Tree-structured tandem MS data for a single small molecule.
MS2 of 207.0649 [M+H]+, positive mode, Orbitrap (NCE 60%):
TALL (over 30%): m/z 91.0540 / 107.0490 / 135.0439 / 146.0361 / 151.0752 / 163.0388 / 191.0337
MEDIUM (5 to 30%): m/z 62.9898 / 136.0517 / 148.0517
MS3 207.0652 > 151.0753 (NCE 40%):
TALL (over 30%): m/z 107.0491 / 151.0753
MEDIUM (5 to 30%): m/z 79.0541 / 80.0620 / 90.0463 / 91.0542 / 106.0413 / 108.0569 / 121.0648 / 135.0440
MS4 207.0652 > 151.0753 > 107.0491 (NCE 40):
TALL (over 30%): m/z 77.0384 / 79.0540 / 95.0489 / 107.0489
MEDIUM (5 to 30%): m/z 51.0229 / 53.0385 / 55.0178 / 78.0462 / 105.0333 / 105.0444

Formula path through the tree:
C11H11O4+ -(C2O2)-> C9H11O2+ -(C2H4O)-> C7H7O+
1. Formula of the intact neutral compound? C11H10O4
2. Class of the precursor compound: Coumarins and derivatives
3. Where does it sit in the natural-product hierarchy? Shikimates and Phenylpropanoids / Coumarins
4. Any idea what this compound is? Scoparone
5. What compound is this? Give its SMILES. COc1cc2ccc(=O)oc2cc1OC
